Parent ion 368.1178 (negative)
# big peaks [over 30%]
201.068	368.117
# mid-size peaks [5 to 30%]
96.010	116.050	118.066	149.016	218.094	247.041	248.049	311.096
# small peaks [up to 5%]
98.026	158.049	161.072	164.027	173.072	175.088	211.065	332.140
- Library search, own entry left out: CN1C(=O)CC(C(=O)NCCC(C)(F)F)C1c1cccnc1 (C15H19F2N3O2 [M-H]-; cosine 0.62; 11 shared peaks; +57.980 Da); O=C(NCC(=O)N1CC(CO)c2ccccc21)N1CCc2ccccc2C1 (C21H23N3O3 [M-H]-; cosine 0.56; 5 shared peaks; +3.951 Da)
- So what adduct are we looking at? [M-H]-
- Which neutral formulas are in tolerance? C10H23N7O4S2 (-0.6 ppm), C20H20ClN3O2 (+1.8 ppm), C16H26Cl2FNO3 (-6.2 ppm); 90 CHNOPSFCl formulas within 10 ppm
- What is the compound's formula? C20H20ClN3O2
- Substructures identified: amide, lactam, benzene ring, pyridine, aryl chloride
- In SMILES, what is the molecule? CN1C(=O)CC(C(=O)NC2CC2c2ccccc2Cl)C1c1cccnc1
- Instrument: Bruker timsTOF Pro 2
- CE: stepped 20/40/60 eV
- Collision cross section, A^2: 201.8
